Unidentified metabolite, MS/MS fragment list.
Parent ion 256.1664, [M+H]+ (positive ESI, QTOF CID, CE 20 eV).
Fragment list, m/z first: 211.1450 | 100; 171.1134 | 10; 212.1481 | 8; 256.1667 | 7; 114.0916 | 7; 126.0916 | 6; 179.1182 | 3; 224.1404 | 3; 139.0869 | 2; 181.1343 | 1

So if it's [M+H]+, the molecule itself is 256.1664 - 1.0073 = 255.1591 Da.
With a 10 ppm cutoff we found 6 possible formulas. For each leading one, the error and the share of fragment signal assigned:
C9H22FN3O4 -1.2 ppm, 73%
C12H21N3O3 +3.3 ppm, 94%
C7H22ClN7O +6.6 ppm, 2%
C12H21N3O3 accounts for the largest share of fragment intensity and is selected (+3.3 ppm, RDBE 4).
Annotated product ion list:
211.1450 C11H19N2O2+, loss of formamide (or NH3 + CO) (CH3NO)
179.1182 C10H15N2O+, loss of C2H7NO2
171.1134 C8H15N2O2+, loss of C4H7NO
126.0916 C7H12NO+, loss of C5H10N2O2
114.0916 C6H12NO+, loss of C6H10N2O2
What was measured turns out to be COCC1(C(N)=O)CCCN1CC(=O)N1CCC1, i.e. C12H21N3O3.
